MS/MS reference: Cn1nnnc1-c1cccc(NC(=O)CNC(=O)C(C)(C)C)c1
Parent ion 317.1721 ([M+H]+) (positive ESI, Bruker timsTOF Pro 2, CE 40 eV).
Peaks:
5 to 30%: 85.065 [C5H9O+],92.050 [C6H6N+],114.092 [C6H12NO+],118.053 [C7H6N2+],134.073,142.087 [C7H12NO2+],145.077,148.088,188.093 [C9H10N5+],190.098,191.093,274.154
over 30%: 119.061 [C7H7N2+],133.077 [C8H9N2+],176.094 [C8H10N5+],233.115 [C10H13N6O+]
